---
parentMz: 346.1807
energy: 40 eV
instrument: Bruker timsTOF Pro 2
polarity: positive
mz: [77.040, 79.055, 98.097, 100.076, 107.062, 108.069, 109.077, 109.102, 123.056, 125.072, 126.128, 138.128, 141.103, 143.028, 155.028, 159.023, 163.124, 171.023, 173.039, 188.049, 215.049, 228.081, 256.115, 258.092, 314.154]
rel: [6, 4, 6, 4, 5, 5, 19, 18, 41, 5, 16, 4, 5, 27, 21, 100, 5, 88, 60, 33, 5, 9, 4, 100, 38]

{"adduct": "[M+H]+", "formula": "C15H27N3O4S", "smiles": "COCn1nc(C)c(S(=O)(=O)NC2CC(C)(C)OC2(C)C)c1C"}
